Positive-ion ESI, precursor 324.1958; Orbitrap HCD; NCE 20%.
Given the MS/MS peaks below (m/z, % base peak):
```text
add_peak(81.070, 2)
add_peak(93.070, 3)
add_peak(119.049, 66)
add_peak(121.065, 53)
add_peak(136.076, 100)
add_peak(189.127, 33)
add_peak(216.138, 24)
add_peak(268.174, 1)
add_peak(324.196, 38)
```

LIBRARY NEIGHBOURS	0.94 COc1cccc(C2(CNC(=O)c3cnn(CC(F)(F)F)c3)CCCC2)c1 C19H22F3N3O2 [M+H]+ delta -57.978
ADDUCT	[M+H]+
CANDIDATE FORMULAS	C21H25NO2 (0.0 ppm), C13H27ClFN5O (-0.9 ppm), C14H25N7S (-2.1 ppm), C16H26ClN5 (+2.6 ppm), C14H22FN7O (+4.8 ppm); 12 CHNOPSFCl formulas within 5 ppm
FORMULA	C21H25NO2
SMILES	COc1ccc(C2(CNC(=O)c3ccc(C)cc3)CCCC2)cc1
